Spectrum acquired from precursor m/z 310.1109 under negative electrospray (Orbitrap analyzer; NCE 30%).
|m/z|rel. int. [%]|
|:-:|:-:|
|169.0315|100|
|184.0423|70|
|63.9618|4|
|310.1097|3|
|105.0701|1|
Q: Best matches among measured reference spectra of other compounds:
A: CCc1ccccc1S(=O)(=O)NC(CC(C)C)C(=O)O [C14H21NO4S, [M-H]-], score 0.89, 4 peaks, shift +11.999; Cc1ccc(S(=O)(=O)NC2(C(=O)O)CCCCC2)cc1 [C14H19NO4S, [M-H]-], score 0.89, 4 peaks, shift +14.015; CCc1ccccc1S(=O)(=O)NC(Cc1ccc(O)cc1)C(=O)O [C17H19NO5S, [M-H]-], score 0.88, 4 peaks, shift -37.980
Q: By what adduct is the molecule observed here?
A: [M-H]-
Q: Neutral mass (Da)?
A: 311.1191
Q: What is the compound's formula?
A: C15H21NO4S
Q: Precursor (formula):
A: C15H20NO4S-
Q: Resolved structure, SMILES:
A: S(=O)(=O)(NC1(C(=O)O)CCCCC1)c1cc(C)ccc1C
